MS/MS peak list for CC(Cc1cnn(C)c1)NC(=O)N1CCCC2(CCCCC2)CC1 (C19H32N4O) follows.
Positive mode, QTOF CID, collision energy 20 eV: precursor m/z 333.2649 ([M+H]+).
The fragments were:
| m/z | rel. int. | ion |
|---|---|---|
| 109.1015 | 3 | C8H13+ |
| 123.0923 | 6 | C7H11N2+ |
| 168.1754 | 30 | C11H22N+ |
| 194.1547 | 100 | C12H20NO+ |
| 333.2659 | 84 | C19H33N4O+ |
